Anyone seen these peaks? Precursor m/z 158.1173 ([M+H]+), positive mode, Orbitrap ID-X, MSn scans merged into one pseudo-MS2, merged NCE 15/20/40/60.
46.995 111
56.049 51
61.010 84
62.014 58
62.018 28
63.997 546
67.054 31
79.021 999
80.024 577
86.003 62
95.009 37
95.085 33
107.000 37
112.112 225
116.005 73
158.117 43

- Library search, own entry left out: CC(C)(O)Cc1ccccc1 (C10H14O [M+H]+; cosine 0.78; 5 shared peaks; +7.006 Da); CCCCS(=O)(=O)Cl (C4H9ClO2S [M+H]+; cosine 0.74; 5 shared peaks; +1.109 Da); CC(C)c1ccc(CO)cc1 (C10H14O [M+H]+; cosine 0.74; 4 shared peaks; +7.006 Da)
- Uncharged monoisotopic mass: 157.1103
- Give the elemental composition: C8H15NO2
- Calculated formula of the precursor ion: C8H16NO2+
- Double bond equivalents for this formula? 2
- Identify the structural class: Organic acids and derivatives / Carboxylic acids and derivatives
- Anyone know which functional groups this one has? carboxylic acid, primary amine
- Best-matching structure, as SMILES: C1CCC(C)CC1(N)C(=O)O
- Name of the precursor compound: 1-Amino-3-methylcyclohexanecarboxylic acid
